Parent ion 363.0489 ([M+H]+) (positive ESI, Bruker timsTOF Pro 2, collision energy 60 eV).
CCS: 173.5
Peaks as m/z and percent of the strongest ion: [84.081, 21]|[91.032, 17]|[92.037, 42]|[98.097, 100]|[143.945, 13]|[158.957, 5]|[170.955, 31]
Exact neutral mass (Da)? 362.0412
What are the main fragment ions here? 170.955 C5H4BrN2+; 98.097 C6H12N+; 92.037 C5H4N2+; 84.081 C5H10N+
Assigned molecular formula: C12H19BrN4O2S
Anyone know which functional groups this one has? secondary amine; aniline nitrogen; sulfonamide; pyridine; piperidine; aryl bromide
Which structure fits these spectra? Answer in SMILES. CNCC1CCN(S(=O)(=O)c2cc(Br)cnc2N)CC1
Name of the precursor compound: 5-bromo-3-({4-[(methylamino)methyl]piperidin-1-yl}sulfonyl)pyridin-2-amine
